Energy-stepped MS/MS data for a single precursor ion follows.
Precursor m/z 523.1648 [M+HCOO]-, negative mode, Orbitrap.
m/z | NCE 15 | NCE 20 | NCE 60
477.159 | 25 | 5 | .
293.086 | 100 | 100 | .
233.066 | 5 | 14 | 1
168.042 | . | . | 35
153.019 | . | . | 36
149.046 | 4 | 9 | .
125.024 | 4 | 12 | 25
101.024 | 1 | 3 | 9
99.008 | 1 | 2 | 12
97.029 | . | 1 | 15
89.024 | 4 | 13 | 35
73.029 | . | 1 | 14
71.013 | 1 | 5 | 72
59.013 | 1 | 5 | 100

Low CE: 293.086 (C11H17O9-) most intense. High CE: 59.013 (C2H3O2-) most intense.
Question: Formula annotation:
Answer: C20H30O13
Question: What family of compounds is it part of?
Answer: Organooxygen compounds / Carbohydrates and carbohydrate conjugates
Question: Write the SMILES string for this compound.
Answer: COc1cc(OC2OC(COC3OCC(O)C(O)C3O)C(O)C(O)C2O)cc(OC)c1OC
Question: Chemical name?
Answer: (2R,3S,4S,5R,6S)-2-[(3,4,5-trihydroxyoxan-2-yl)oxymethyl]-6-(3,4,5-trimethoxyphenoxy)oxane-3,4,5-triol
